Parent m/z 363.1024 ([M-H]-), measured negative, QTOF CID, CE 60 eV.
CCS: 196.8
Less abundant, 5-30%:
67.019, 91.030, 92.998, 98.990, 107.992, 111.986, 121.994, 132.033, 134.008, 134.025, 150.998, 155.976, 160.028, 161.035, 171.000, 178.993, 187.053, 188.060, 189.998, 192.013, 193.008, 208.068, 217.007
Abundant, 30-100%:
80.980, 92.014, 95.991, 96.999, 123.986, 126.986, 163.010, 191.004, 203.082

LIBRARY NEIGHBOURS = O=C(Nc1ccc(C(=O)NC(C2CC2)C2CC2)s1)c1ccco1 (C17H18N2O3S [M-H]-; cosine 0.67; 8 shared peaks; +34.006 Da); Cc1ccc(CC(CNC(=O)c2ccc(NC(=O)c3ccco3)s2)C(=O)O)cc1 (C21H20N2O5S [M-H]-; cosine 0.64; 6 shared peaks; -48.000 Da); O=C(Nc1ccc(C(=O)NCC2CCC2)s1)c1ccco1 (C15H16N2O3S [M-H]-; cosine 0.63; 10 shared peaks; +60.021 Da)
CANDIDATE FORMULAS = C17H20N2O5S (+1.1 ppm), C18H22ClN2O2P (-2.9 ppm), C15H17ClF4N4 (+5.2 ppm), C19H21ClO5 (+5.3 ppm), C9H16F4N6O5 (-5.9 ppm); 122 CHNOPSFCl formulas within 10 ppm
FORMULA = C17H20N2O5S
PRECURSOR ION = C17H19N2O5S-
SMILES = O=C(OC)C(CC(C)C)NC(=O)c1ccc(NC(=O)c2ccco2)s1
